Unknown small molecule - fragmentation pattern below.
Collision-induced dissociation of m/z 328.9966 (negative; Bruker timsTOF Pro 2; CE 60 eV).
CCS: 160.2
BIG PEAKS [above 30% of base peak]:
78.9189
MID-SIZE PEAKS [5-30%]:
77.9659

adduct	[M-H]-
neutral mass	330.0038
precursor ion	C12H14BrN2O2S-
fragments	78.9189 Br-, 77.9659 NO2S-
diagnostic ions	78.9189 = bromide
formula	C12H15BrN2O2S
rdbe	6
groups	nitrile; sulfonamide; benzene ring; aryl bromide
smiles	CCC(CC#N)NS(=O)(=O)c1cccc(C)c1Br
